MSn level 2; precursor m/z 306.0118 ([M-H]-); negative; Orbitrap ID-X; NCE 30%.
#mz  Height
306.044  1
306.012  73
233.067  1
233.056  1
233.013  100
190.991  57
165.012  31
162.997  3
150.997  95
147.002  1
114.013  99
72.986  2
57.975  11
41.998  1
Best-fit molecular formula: C11H9N5O2S2. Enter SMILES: O=C(Cn1cnc2sccc2c1=O)Nc1nnc(C)s1.
